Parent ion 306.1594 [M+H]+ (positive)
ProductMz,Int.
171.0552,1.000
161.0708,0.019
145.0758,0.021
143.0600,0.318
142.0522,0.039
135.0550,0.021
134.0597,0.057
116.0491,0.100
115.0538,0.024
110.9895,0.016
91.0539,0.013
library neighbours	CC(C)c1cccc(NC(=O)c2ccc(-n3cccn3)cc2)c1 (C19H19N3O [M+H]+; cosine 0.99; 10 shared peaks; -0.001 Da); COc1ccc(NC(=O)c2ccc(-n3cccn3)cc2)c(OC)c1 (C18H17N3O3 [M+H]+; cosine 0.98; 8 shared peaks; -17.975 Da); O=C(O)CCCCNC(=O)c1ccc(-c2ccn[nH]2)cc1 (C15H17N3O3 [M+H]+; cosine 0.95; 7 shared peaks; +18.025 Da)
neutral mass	305.1528
candidate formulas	C14H19F4N3 (+2.0 ppm), C19H19N3O (-2.3 ppm), C11H21ClFN7 (-3.2 ppm); 10 CHNOPSFCl formulas within 5 ppm
formula	C19H19N3O
rdbe	12
groups	amide; benzene ring; pyrazole
smiles	CCc1cccc(C)c1NC(=O)c1ccc(-n2cccn2)cc1
instrument	Orbitrap ID-X
collision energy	NCE 60
